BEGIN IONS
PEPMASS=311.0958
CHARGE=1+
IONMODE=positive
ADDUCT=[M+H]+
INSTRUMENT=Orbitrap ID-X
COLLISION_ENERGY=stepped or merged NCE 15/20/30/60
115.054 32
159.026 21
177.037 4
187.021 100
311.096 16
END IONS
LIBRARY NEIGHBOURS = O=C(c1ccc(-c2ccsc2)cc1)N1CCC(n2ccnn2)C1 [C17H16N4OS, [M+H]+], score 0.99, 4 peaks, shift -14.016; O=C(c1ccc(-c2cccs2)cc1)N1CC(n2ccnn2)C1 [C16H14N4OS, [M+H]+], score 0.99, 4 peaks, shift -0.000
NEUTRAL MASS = 310.0888
FORMULA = C16H14N4OS
PRECURSOR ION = C16H15N4OS+
FRAGMENTS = 187.021 C11H7OS+, 159.026 C10H7S+
SMILES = O=C(c1ccc(-c2ccsc2)cc1)N1CC(n2nccn2)C1
